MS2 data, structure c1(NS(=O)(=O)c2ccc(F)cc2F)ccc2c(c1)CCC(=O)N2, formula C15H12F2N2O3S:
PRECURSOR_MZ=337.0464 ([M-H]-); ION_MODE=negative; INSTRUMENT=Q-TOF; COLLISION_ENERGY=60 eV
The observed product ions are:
INTENSE, >30%: [160.064; 161.072; 223.067; 251.062]
MODERATE, 5-30%: [93.014; 108.025; 222.059; 250.055]
CCS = 173.3
